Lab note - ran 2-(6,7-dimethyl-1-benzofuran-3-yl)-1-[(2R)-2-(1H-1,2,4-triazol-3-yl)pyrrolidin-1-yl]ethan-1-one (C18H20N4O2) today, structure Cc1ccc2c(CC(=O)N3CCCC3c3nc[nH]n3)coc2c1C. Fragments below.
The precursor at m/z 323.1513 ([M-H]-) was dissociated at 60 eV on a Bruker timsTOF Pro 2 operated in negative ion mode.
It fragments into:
BIG PEAKS, >30%: m/z 137.0837 109.0524
MID-SIZE PEAKS, 5-30%: m/z 93.0215 68.0258 82.0426
SMALL PEAKS, <5%: m/z 108.0591 107.0498 135.0656
